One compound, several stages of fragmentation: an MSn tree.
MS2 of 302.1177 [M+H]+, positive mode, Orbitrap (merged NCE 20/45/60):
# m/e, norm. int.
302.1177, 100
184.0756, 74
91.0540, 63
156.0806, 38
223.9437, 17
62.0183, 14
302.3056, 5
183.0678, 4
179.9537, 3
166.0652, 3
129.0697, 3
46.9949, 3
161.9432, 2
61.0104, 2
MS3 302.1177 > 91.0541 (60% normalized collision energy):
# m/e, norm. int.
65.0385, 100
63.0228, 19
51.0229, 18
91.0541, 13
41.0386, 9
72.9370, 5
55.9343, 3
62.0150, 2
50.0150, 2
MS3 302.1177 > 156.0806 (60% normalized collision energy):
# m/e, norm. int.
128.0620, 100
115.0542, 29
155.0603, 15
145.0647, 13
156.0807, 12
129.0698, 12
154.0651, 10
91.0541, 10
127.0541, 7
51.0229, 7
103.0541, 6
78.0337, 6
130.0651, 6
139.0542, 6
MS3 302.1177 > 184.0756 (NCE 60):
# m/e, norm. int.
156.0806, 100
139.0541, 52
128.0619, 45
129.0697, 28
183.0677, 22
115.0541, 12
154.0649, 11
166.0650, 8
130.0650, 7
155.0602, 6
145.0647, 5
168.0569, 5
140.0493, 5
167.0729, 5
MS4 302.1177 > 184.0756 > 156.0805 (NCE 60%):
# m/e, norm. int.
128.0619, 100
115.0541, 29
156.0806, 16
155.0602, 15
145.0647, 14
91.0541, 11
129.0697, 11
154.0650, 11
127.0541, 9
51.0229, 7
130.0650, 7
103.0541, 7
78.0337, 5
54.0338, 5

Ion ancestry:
C20H16NO2+ -(C13H9NO2)-> C7H7+
C20H16NO2+ -(C9H6O2)-> C11H10N+
C20H16NO2+ -(C8H6O)-> C12H10NO+ -(CO)-> C11H10N+
{"formula": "C20H15NO2", "smiles": "O=C(Cc1ccccc1)Nc1ccc2c(c1)oc1ccccc12"}
